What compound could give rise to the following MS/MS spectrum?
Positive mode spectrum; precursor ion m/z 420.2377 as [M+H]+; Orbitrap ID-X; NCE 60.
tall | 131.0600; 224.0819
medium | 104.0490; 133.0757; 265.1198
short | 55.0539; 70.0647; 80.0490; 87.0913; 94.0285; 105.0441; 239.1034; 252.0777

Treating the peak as [M+H]+ leaves a neutral of 420.2377 - 1.0073 = 419.2304 Da.
33 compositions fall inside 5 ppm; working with C24H29N5O2 (-4.1 ppm; RDBE 13).
Fragment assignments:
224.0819 C13H10N3O+, loss of C11H20N2O
133.0757 C8H9N2+, loss of C16H21N3O2
131.0600 C8H7N2+, loss of C16H23N3O2
87.0913 C4H11N2+, loss of C20H19N3O2
80.0490 C5H6N+, loss of C19H24N4O2
70.0647 C4H8N+, loss of C20H22N4O2
55.0539 C4H7+, loss of C20H23N5O2
Fragment-to-structure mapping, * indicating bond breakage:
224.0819 *Cn1cccc1-c1nnc(-c2ccccc2)o1
87.0913 *N1CCN(*)CC1
80.0490 *Cn1cccc1*
Structure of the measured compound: 1-(4-CYCLOHEXYLPIPERAZIN-1-YL)-2-[2-(5-PHENYL-1,3,4-OXADIAZOL-2-YL)-1H-PYRROL-1-YL]ETHAN-1-ONE, C24H29N5O2, O=C(Cn1cccc1-c1nnc(-c2ccccc2)o1)N1CCN(C2CCCCC2)CC1.
